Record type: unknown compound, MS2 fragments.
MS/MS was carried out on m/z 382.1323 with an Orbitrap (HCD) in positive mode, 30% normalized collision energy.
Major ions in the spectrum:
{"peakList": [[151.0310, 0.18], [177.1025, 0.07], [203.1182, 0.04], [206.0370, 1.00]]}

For [M+H]+ the neutral molecule weighs 382.1323 - 1.0073 = 381.1250.
Taking C21H20ClN3O2 from the 57 candidates at 5 ppm (+1.6 ppm error, RDBE 13).
The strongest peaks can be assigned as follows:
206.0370 C11H9ClNO+, loss of C10H12N2O
203.1182 C12H15N2O+, loss of C9H6ClNO
177.1025 C10H13N2O+, loss of C11H8ClNO
Candidate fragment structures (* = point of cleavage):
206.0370 *C(C)c1ncc(-c2ccc(Cl)cc2)o1
203.1182 *C(C)Nc1ccc2c(c1)CCCC(=O)N2
177.1025 *Nc1ccc2c(c1)CCCC(=O)N2
Verdict: CC(Nc1ccc2c(c1)CCCC(=O)N2)c1ncc(-c2ccc(Cl)cc2)o1 (formula C21H20ClN3O2).
